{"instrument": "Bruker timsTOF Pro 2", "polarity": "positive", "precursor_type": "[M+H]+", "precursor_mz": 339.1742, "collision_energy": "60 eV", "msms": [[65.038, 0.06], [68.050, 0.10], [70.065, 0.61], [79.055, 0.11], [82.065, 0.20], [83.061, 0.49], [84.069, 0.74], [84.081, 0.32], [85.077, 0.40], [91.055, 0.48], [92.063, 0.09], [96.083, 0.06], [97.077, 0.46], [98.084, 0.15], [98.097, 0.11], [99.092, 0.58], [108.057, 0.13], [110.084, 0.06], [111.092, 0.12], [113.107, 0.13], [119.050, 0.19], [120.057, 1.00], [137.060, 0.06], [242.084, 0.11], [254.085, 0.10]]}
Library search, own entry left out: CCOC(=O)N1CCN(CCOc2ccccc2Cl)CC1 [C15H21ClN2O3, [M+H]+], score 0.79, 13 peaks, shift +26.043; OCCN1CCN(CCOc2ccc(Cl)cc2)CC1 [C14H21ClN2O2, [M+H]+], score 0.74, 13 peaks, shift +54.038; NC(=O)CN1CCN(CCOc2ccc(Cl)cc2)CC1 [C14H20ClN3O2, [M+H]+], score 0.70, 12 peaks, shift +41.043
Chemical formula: C17H26N2O3S
Which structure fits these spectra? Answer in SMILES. CS(=O)(=O)c1cccc(OCCN2CCN(C3CCC3)CC2)c1
